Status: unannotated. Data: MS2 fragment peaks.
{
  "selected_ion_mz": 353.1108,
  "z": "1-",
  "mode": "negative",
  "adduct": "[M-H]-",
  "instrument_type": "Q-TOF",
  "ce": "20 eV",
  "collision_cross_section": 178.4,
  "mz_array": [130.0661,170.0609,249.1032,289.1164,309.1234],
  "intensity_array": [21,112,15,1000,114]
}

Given [M-H]-, one obtains M = 353.1108 + 1.0073 = 354.1181 Da.
Accurate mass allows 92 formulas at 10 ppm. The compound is C17H17F3N2O3 (-3.0 ppm, 9 rings plus double bonds).
Working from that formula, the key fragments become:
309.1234 C16H16F3N2O-, loss of carbon dioxide (CO2)
170.0609 C11H8NO-, loss of C6H8F3NO2
Substructures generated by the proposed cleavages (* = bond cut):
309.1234 *C1(C(F)(F)F)CCN(C(=O)Cn2c(C)cc3ccccc32)C1
170.0609 *C(=O)Cn1c(C)cc2ccccc21
Candidate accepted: Cc1cc2ccccc2n1CC(=O)N1CCC(C(=O)O)(C(F)(F)F)C1, C17H17F3N2O3.
